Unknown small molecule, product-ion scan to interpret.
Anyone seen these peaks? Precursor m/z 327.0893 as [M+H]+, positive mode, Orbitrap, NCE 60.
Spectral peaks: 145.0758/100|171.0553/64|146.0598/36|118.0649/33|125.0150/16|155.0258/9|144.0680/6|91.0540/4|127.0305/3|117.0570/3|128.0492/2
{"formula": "C18H15ClN2O2", "smiles": "COc1ccc(Cl)cc1CC(=O)Nc1cncc2ccccc12"}
